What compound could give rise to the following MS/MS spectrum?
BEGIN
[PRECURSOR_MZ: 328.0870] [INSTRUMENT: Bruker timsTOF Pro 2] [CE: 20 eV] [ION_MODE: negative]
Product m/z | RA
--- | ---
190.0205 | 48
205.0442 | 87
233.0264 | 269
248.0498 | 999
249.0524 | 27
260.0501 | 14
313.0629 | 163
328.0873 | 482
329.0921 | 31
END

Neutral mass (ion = [M-H]-): 328.0870 + 1.0073 = 329.0943 Da.
Even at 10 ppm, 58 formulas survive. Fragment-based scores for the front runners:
C15H15N5O2S -1.1 ppm, 98%
C9H14F3N5O5 -1.3 ppm, 98%
C13H9F2N9 -1.9 ppm, 98%
C12H17Cl2N7 +6.2 ppm, 98%
The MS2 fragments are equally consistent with C15H15N5O2S and with C13H9F2N9; C15H15N5O2S is the formula (-1.1 ppm, RDBE 11).
The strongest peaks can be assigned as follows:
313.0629 C14H11N5O2S-, loss of a methyl radical (CH3)
248.0498 C11H10N3O2S-, loss of C4H4N2
233.0264 C10H7N3O2S-, loss of C5H7N2
205.0442 C10H9N2OS-, loss of C5H5N3O
Annotation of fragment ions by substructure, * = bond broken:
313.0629 *Oc1ccc(Nc2nc(C(=O)NCc3ncc[nH]3)cs2)cc1
248.0498 *NC(=O)c1csc(Nc2ccc(OC)cc2)n1
233.0264 *NC(=O)c1csc(Nc2ccc(O*)cc2)n1
205.0442 *c1csc(Nc2ccc(OC)cc2)n1
Identified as COc1ccc(Nc2nc(C(=O)NCc3ncc[nH]3)cs2)cc1 (molecular formula C15H15N5O2S).
